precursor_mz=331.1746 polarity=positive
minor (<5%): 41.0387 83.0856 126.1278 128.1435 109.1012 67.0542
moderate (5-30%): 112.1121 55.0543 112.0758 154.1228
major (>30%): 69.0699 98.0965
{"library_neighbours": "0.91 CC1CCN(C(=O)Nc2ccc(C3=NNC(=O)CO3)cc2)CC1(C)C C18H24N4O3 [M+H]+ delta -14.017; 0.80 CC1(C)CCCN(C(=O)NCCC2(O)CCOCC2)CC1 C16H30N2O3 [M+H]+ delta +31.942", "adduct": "[M+H]+", "formula": "C15H21F3N4O", "smiles": "CC1CCN(C(=O)NCc2nccc(C(F)(F)F)n2)CC1(C)C", "instrument": "Orbitrap ID-X", "collision_energy": "60% (normalized)"}
